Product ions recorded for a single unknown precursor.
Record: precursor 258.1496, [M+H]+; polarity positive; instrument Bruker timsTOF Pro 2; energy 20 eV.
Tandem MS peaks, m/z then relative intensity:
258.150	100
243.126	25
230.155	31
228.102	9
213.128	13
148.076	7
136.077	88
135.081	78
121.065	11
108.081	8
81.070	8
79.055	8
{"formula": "C16H19NO2", "smiles": "Cc1cc(C)cc(OCc2noc3c2CCCC3)c1"}
